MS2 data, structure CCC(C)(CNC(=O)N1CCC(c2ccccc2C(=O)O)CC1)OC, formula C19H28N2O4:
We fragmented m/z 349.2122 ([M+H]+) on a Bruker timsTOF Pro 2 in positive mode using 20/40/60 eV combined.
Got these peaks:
# Large
143.0866 232.0978 317.1868
# Medium
117.0711 128.0630 129.0704 145.1024 171.0817 188.1081 206.1185 214.0874 349.2134
Collision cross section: 189.5
